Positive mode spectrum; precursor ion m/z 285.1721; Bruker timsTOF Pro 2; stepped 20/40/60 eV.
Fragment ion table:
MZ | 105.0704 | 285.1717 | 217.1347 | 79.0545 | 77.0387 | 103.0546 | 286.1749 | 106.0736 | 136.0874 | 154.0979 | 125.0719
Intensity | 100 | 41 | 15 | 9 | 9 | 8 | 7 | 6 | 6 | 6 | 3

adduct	[M+H]+
neutral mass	284.1637
fragments	217.1347 C13H17N2O+; 105.0704 C8H9+; 103.0546 C8H7+; 79.0545 C6H7+; 77.0387 C6H5+
formula	C16H20N4O
rdbe	9
groups	amide, tertiary amine, benzene ring, pyrazole
name	N-[(4-methylphenyl)methyl]-2-[3-(1H-pyrazol-1-yl)azetidin-1-yl]acetamide
smiles	Cc1ccc(CNC(=O)CN2CC(n3cccn3)C2)cc1
